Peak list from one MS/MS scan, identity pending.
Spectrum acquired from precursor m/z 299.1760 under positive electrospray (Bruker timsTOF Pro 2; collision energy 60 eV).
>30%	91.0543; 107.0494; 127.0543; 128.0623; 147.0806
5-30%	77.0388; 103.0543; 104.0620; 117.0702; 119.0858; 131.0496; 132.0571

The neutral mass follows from [M+H]+ as 299.1760 - 1.0073 = 298.1687 Da.
Considering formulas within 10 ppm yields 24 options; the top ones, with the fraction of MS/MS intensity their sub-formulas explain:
C18H22N2O2 +2.0 ppm, 100%
C13H23ClN6 +4.9 ppm, 77%
C11H19FN8O +7.2 ppm, 93%
C18H22N2O2 (+2.0 ppm, RDBE 9) gives the best fit to the product ions.
Breaking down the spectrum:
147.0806 C10H11O+, loss of C8H12N2O
128.0623 C10H8+, loss of C8H15N2O2
127.0543 C10H7+, loss of C8H16N2O2
107.0494 C7H7O+, loss of C11H16N2O; hydroxybenzyl
91.0543 C7H7+, loss of C11H16N2O2; benzyl/tropylium
Interpreted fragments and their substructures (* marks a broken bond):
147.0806 *CCc1ccc2c(c1)CCO2
107.0494 *C(=O)C1(*)CCCCC1
This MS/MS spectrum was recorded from N(CCc1ccc2c(c1)CCO2)C(=O)C1(C#N)CCCCC1, which has the formula C18H22N2O2.
